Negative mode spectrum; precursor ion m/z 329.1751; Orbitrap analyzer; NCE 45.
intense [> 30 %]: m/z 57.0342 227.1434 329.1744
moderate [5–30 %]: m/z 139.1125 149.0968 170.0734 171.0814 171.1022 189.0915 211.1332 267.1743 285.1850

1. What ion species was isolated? [M-H]-
2. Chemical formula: C20H26O4
3. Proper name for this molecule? 15-Hydroxy-7-oxodehydroabietic acid
4. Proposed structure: CC(C)(O)c1ccc2c(c1)C(=O)CC1C(C)(C(=O)O)CCCC21C
